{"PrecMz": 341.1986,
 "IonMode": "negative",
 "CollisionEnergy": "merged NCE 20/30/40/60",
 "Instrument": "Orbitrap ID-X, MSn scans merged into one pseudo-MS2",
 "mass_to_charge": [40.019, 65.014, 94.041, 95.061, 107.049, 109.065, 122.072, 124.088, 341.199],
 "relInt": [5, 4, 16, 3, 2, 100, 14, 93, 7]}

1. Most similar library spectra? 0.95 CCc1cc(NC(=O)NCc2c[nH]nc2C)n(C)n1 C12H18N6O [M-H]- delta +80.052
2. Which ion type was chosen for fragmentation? [M-H]-
3. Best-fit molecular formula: C19H26N4O2
4. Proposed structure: CCc1cc(NC(=O)N2CCCC2Cc2cccc(OC)c2)n(C)n1
